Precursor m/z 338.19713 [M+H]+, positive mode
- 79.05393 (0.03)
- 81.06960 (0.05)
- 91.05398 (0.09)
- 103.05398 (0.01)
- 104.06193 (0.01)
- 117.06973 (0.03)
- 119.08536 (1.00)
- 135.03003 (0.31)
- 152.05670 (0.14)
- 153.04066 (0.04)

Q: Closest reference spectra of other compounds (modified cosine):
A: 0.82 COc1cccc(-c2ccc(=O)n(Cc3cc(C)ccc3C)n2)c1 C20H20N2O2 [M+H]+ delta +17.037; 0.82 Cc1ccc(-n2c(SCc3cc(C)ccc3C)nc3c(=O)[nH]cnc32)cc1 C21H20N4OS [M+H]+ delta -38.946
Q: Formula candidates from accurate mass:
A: C11H27N7O3S (+0.7 ppm), C11H24F5N5O (-0.7 ppm), C19H23N5O (-1.2 ppm), C16H32FNOS2 (-3.2 ppm); 11 CHNOPSFCl formulas within 5 ppm
Q: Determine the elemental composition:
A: C19H23N5O
Q: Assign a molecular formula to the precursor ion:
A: C19H24N5O+
Q: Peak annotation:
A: 152.05670 C5H6N5O+, 135.03003 C5H3N4O+, 119.08536 C9H11+, 91.05398 C7H7+, 81.06960 C6H9+
Q: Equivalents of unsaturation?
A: 11
Q: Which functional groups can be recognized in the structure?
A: benzene ring, pyrazole, pyrimidine
Q: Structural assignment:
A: Cc1ccc(C2(CNc3nc4[nH]ncc4c(=O)[nH]3)CCCC2)c(C)c1
Q: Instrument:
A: Orbitrap ID-X
Q: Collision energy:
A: 60% (normalized)
